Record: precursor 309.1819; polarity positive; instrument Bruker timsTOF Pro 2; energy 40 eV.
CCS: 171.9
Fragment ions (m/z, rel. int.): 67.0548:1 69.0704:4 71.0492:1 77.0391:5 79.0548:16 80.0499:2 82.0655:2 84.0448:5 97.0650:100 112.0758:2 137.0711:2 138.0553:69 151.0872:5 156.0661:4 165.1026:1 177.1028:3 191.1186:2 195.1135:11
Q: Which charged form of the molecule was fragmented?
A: [M+H]+
Q: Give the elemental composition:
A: C16H24N2O4
Q: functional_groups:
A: amide; morpholine
Q: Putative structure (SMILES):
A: CCCc1cc(C(=O)N2CC(C)OC3(CCCOC3)C2)no1
